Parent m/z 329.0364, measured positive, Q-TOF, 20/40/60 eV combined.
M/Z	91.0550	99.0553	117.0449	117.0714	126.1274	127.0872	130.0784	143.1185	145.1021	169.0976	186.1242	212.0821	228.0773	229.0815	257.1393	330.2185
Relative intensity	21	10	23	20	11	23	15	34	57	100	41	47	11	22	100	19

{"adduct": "[M+H]+", "neutral_mass": "328.0285", "precursor_ion": "C13H14ClN2O4S+", "formula": "C13H13ClN2O4S", "groups": "carboxylic acid, nitrile, sulfonamide, benzene ring, pyrrolidine, aryl chloride", "smiles": "CC1CN(S(=O)(=O)c2ccc(C#N)c(Cl)c2)CC1C(=O)O"}
